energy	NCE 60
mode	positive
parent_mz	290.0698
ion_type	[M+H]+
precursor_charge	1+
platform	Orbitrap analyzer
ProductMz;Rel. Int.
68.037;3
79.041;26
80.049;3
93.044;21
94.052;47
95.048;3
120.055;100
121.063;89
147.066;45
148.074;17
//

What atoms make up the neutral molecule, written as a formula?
C12H11N5O2S
Annotation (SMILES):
Cc1cnn2cc(NS(=O)(=O)c3cccnc3)cnc12
